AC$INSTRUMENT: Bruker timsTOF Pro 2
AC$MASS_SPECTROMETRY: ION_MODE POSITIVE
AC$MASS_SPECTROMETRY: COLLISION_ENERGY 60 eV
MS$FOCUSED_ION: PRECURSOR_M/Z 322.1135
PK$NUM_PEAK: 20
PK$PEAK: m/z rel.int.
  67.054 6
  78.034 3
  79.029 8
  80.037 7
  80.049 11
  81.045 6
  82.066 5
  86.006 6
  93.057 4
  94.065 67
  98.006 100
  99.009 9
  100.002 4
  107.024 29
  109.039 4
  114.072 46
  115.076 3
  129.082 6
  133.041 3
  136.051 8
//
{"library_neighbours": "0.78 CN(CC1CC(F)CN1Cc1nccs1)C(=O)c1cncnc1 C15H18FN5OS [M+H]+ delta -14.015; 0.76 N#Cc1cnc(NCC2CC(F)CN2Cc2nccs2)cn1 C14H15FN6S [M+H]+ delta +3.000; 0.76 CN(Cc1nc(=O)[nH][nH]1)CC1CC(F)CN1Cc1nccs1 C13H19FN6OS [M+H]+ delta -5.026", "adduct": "[M+H]+", "neutral_mass": "321.1060", "formula": "C14H16FN5OS", "smiles": "N1(Cc2nccs2)CC(F)CC1CNC(=O)c1ccnnc1"}
